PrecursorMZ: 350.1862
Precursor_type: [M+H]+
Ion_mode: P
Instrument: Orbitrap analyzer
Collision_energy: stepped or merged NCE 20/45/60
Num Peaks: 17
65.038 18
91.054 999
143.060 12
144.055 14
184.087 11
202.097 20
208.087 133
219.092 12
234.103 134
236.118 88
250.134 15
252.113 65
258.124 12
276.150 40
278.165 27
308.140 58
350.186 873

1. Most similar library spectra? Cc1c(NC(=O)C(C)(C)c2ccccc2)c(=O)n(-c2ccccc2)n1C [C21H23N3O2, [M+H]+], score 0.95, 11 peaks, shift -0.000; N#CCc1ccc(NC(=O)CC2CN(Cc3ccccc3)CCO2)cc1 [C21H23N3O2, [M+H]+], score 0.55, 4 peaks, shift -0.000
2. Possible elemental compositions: C13H24F5N3O2 (+0.2 ppm), C21H23N3O2 (-0.3 ppm), C14H20FN9O (+4.1 ppm); 19 CHNOPSFCl formulas within 5 ppm
3. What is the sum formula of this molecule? C21H23N3O2
4. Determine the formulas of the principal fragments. 234.103 C15H12N3+; 208.087 C13H10N3+; 91.054 C7H7+
5. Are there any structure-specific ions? 91.054 = benzyl/tropylium
6. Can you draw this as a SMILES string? N(Cc1ccccc1)(c1nc(C(=O)OCC)nc2ccccc12)C(C)C
